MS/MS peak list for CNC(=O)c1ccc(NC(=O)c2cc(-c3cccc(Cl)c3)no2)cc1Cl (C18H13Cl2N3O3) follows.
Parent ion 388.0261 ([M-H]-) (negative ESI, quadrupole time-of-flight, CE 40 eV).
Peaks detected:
#m/e	Abund	Ion
126.0086	3
150.0111	19	C8H5ClN-
151.9902	100	C7H3ClNO-
156.0318	14
178.0057	4	C9H5ClNO-
207.0334	95	C10H8ClN2O-
209.0091	3
